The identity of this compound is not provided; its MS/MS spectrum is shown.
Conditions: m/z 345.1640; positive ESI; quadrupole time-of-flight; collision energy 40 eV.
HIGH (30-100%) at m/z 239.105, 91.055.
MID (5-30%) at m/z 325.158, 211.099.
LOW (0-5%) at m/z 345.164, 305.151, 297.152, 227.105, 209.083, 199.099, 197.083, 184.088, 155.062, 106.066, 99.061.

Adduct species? [M+H]+. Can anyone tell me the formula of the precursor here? C17H19F2N6+. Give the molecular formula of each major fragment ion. 325.158 C17H18FN6+, 239.105 C12H11N6+, 91.055 C7H7+. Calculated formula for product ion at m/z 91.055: C7H7+. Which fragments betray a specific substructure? 91.055 = benzyl/tropylium. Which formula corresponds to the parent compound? C17H18F2N6. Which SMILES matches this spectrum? FC1(F)CCCC1CNc1ncnc2c1nnn2Cc1ccccc1.
